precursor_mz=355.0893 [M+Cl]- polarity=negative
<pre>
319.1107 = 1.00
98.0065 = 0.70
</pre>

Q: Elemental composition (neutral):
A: C16H20N2O3S
Q: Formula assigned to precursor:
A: C16H20ClN2O3S-
Q: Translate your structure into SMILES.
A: C(CNC(=O)Nc1cccs1)(OCCO)c1ccc(C)cc1
Q: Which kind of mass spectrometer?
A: Orbitrap ID-X
Q: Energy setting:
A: 20% (normalized)
